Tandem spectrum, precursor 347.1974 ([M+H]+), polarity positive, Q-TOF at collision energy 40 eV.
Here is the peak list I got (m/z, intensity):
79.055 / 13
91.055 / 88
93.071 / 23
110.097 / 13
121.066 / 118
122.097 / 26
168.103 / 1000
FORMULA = C19H26N2O4
SMILES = COc1ccccc1CN(C)C(=O)CN1CC2CCCC2(C(=O)O)C1
